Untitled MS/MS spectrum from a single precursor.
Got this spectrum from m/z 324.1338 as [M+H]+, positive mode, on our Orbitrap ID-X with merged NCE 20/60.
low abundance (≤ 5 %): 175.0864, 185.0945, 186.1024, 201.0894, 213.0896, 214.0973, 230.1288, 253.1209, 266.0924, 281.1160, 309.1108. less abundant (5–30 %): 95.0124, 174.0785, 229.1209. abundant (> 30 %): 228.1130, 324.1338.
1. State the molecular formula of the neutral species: C18H17N3O3
2. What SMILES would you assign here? c1ccoc1C(=O)N1CCCn2cc(-c3cccc(OC)c3)nc21
3. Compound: 8-(FURAN-2-CARBONYL)-2-(3-METHOXYPHENYL)-5H,6H,7H,8H-IMIDAZO[1,2-A]PYRIMIDINE
